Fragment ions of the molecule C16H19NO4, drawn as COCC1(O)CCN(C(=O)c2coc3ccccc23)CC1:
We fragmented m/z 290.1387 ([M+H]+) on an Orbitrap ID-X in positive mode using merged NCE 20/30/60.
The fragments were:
89.0382/11
96.0806/5
117.0331/4
128.1068/2
145.0282/100
240.1020/15
272.1283/23
290.1391/10
